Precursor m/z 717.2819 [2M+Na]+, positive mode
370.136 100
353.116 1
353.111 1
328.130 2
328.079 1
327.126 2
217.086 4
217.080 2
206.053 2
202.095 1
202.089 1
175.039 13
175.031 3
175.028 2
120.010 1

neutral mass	347.1457
formula	C15H20F3N3O3
smiles	CC(C)Oc1ccc(CNC(=O)C(C)NC(N)=O)c(C(F)(F)F)c1
instrument	Bruker timsTOF Pro 2
collision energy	60 eV
ccs	258.0
